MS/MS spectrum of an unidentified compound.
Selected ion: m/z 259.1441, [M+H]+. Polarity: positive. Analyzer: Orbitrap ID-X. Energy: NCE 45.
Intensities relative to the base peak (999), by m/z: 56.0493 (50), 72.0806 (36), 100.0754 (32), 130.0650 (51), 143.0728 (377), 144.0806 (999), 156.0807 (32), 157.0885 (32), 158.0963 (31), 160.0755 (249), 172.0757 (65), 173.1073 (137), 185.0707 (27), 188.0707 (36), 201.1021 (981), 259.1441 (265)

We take [M+H]+, so the intact neutral weighs 259.1441 - 1.0073 = 258.1368 Da.
Exam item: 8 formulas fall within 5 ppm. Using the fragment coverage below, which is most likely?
C15H18N2O2 0.0 ppm, 100%
C6H20FN6O2P -0.4 ppm, 87%
C7H20ClFN6O -1.1 ppm, 36%
C10H19ClN6 +3.3 ppm, 36%
C12H19FN2O3 -4.4 ppm, 4%
C15H18N2O2 (0.0 ppm, RDBE 8) gives the best fit to the product ions.
Sub-formulas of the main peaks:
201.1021 C12H13N2O+, loss of C3H6O
173.1073 C11H13N2+, loss of C4H6O2
172.0757 C11H10NO+, loss of C4H9NO
144.0806 C10H10N+, loss of C5H9NO2
143.0728 C10H9N+, loss of C5H10NO2
130.0650 C9H8N+, loss of C6H11NO2
100.0754 C5H10NO+, loss of C10H9NO
72.0806 C4H10N+, loss of C11H9NO2
56.0493 C3H6N+, loss of C12H13NO2
Compound: OCC(C)N(C)C(=O)c1cc(C)nc2ccccc12; Formula: C15H18N2O2
